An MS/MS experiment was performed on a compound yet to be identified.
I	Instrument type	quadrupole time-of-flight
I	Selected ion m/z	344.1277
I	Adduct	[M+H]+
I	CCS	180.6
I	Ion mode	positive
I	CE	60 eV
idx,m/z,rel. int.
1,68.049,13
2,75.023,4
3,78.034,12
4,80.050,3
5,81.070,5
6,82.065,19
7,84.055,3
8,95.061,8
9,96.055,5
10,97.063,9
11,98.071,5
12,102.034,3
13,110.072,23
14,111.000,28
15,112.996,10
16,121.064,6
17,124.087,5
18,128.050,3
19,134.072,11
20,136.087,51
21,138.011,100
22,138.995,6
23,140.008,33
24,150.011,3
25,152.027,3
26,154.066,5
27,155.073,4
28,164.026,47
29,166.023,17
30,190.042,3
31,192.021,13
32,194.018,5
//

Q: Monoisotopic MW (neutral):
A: 343.1200
Q: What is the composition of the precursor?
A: C17H19ClN5O+
Q: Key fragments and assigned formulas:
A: 192.021 C10H7ClNO+; 164.026 C9H7ClN+; 136.087 C7H10N3+; 134.072 C7H8N3+; 111.000 C6H4Cl+; 110.072 C5H8N3+; 82.065 C5H8N+; 68.049 C4H6N+
Q: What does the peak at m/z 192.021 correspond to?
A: C10H7ClNO+
Q: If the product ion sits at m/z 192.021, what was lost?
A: C7H12N4
Q: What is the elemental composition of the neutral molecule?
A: C17H18ClN5O
Q: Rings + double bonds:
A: 11
Q: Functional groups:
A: secondary amine; benzene ring; aryl chloride
Q: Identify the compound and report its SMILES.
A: Cc1nc2n(n1)CC(NCc1cc(-c3ccc(Cl)cc3)no1)CC2
